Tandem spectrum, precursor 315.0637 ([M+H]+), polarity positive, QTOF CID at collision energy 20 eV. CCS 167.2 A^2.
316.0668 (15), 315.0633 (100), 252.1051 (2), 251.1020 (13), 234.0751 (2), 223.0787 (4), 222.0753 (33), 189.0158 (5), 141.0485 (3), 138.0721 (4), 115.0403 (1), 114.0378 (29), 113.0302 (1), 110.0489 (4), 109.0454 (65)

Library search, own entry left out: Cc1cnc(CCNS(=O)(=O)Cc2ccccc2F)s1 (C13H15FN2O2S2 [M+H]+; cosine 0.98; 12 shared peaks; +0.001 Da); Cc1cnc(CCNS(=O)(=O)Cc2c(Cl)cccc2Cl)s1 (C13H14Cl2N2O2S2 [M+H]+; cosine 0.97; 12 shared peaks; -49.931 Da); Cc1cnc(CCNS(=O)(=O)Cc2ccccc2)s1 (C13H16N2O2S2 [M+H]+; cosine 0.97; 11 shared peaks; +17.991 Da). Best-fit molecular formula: C13H15FN2O2S2. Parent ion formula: C13H16FN2O2S2+. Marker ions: 109.0454 = fluorobenzyl. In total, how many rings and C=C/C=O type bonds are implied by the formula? 7. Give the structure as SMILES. Cc1cnc(CCNS(=O)(=O)Cc2cccc(F)c2)s1.
